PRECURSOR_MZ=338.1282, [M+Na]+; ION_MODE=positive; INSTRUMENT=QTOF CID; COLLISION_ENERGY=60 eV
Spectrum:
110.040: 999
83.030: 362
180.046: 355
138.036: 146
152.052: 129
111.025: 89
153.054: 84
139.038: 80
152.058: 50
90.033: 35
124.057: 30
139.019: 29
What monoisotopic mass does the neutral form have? 315.1383
Peak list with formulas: 180.046 C9H7FNO2+; 153.054 C9H8NNa+; 152.052 C8H7FNO+; 138.036 C7H5FNO+; 111.025 C6H4FO+; 110.040 C6H5FN+; 90.033 C6H4N+; 83.030 C5H4F+
Neutral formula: C17H18FN3O2
Structure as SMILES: C1(NC(=O)c2cc3n(n2)CCCC3)CCOc2c(F)cccc21
